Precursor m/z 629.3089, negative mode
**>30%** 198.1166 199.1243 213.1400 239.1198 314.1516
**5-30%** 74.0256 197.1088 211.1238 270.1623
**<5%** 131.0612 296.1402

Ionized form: [2M-H]-. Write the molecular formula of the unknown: C17H21N3O3. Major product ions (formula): 314.1516 C17H20N3O3-; 239.1198 C15H15N2O-; 213.1400 C14H17N2-; 199.1243 C13H15N2-; 198.1166 C13H14N2-. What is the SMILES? O=C(O)CNC(=O)Cn1c(C2CCCCC2)nc2ccccc21. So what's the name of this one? 2-[2-(2-cyclohexyl-1H-1,3-benzodiazol-1-yl)acetamido]acetic acid. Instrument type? Bruker timsTOF Pro 2. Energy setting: 60 eV. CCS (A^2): 250.3.
